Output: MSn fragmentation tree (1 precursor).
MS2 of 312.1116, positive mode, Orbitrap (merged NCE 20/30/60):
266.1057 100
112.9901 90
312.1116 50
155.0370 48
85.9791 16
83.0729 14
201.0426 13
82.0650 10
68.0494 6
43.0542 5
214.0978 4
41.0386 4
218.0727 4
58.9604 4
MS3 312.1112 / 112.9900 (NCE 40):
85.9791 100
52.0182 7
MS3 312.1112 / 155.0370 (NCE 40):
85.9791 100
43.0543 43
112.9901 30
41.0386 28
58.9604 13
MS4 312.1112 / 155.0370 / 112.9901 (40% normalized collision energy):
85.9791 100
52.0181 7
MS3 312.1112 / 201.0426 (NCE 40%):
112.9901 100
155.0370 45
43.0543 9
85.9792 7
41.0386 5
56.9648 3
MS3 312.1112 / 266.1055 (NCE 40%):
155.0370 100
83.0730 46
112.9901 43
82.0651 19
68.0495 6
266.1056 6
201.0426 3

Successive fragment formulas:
C14H19ClN3O3+, minus C10H17NO3 gives C4H2ClN2+
C14H19ClN3O3+, minus C7H11NO3 gives C7H8ClN2+, minus C3H6 gives C4H2ClN2+
C14H19ClN3O3+, minus CH2O2 gives C13H17ClN3O+
Adduct: [M+H]+
Formula: C14H18ClN3O3
Smiles: CC(C)c1ncc(Cl)c(C(=O)N2CCC(C)(C(=O)O)C2)n1
Name: 1-[5-chloro-2-(propan-2-yl)pyrimidine-4-carbonyl]-3-methylpyrrolidine-3-carboxylic acid
